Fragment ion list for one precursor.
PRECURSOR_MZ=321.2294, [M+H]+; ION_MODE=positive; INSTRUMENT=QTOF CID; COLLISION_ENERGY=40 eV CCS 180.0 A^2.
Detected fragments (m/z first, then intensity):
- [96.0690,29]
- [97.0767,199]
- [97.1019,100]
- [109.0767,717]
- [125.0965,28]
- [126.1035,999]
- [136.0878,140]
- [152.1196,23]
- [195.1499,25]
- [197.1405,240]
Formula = C17H28N4O2
Smiles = CC(NC(=O)CC1CCCCC1)C(=O)NCCc1nccn1C
